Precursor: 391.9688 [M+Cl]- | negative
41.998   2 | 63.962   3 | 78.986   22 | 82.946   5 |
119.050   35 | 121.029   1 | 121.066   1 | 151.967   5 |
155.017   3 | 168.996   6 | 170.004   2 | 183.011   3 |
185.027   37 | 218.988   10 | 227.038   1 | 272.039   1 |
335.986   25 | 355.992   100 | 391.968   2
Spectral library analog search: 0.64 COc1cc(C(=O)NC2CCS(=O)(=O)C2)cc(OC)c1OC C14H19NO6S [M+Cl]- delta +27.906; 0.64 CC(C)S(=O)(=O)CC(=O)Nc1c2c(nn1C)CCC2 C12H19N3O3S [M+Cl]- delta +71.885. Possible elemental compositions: C12H6F6NO3P (+1.3 ppm), C9H16ClF3NO2PS2 (-1.9 ppm), C12H14Cl2FNO4S (-3.0 ppm), C9H7F4N5O2S2 (+4.7 ppm), C12H9F5NO2PS (-5.0 ppm); 69 CHNOPSFCl formulas within 5 ppm. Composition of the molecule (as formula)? C12H14Cl2FNO4S. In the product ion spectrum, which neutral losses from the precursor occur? ClH (hydrogen chloride) to 355.992. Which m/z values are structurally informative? 41.998 = cyanate. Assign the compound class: Benzene and substituted derivatives / Benzenesulfonyl compounds. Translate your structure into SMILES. CS(=O)(=O)c1ccc(C(O)C(CF)NC(=O)C(Cl)Cl)cc1. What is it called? Florfenicol. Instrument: Orbitrap ID-X, MSn scans merged into one pseudo-MS2. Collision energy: stepped or merged NCE 15/20/40/60.
